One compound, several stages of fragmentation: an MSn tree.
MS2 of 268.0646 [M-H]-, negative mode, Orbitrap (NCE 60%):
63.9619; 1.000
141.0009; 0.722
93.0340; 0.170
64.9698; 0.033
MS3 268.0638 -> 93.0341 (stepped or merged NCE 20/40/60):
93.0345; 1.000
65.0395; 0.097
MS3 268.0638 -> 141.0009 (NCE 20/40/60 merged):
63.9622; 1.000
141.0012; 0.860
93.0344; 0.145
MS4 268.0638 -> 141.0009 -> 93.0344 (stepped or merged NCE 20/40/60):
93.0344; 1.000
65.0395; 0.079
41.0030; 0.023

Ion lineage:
C12H14NO4S- -(C6H9NO3S)-> C6H5O-
C12H14NO4S- -(C6H9NO2)-> C6H5O2S- -(OS)-> C6H5O-
1. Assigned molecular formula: C12H15NO4S
2. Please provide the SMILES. O=C(O)C1CCCCN1S(=O)(=O)c1ccccc1
